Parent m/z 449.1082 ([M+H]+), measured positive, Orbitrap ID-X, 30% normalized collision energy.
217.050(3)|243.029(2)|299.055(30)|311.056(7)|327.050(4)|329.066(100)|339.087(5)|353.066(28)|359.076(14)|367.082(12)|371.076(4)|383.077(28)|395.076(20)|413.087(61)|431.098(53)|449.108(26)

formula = C21H20O11
fragments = 431.098 C21H19O10+, 413.087 C21H17O9+, 383.077 C20H15O8+, 329.066 C17H13O7+, 299.055 C16H11O6+
neutral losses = H2O (water) to 431.098; H4O2 (two waters) to 413.087
class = Flavonoid glycosides
smiles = O=c1cc(-c2ccc(O)c(O)c2)oc2c(C3OC(CO)C(O)C(O)C3O)c(O)cc(O)c12
name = Orientin
reported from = Passiflora incarnata, Vitex polygama, Trollius chinensis and 90 more
